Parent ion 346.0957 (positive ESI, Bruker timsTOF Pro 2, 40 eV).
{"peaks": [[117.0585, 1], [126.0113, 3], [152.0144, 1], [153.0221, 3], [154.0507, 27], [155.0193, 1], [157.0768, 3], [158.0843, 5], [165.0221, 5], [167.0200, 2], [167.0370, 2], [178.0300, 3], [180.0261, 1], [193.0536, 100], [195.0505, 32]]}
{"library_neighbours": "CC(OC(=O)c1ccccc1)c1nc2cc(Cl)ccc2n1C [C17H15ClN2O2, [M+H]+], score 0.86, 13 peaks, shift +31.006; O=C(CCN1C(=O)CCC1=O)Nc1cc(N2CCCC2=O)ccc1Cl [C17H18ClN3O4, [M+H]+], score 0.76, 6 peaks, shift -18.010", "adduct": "[M+H]+", "candidate_formulas": "C12H13F2N5O5 (-0.1 ppm), C17H16ClN3O3 (+1.2 ppm), C16H16N3O4P (+1.7 ppm), C8H17F5N3O4P (+2.1 ppm); 84 CHNOPSFCl formulas within 10 ppm", "formula": "C17H16ClN3O3", "smiles": "CC(OC(=O)c1ccn(C)c(=O)c1)c1nc2cc(Cl)ccc2n1C"}
